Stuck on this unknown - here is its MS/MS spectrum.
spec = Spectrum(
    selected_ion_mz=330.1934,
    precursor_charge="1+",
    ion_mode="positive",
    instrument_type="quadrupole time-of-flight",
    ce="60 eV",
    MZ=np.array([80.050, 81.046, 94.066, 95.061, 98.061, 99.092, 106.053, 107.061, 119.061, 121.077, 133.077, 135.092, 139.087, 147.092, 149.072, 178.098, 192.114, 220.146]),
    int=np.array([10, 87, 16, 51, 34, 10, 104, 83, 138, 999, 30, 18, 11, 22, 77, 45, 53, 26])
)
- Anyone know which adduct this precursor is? [M+H]+
- Determine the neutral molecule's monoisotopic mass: 329.1852
- What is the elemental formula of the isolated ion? C17H24N5O2+
- Assign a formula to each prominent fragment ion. 121.077 C7H9N2+; 119.061 C7H7N2+; 106.053 C6H6N2+
- Looking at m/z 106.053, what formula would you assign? C6H6N2+
- Which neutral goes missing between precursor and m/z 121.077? C10H15N3O2
- Give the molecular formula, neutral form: C17H23N5O2
- How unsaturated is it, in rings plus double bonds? 9
- Which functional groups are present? amide; tertiary amine; piperazine; imidazole
- SMILES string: Cc1cc(CN2CCN(C(=O)C3CCCc4nccn43)CC2)no1
